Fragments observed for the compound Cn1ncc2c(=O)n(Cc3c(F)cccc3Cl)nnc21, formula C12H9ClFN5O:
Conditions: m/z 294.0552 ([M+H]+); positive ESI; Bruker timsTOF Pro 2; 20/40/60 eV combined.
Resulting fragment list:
(83.0299 2) / (107.0295 10) (C7H4F+) / (108.0368 7) (C7H5F+) / (116.9906 4) / (143.0062 100) (C7H5ClF+) / (294.0541 9) (C12H10ClFN5O+)
